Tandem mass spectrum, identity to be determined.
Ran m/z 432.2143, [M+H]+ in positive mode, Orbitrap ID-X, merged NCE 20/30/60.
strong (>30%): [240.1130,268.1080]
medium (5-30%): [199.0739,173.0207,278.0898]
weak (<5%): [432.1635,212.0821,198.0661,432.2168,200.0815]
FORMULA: C23H25N7O2
SMILES: O=c1c2c(cnn1C)c1ccccc1n2C(CC)C(=O)N1CCN(c2ncccn2)CC1
NAME: 3-METHYL-5-{1-OXO-1-[4-(PYRIMIDIN-2-YL)PIPERAZIN-1-YL]BUTAN-2-YL}-3H,4H,5H-PYRIDAZINO[4,5-B]INDOL-4-ONE
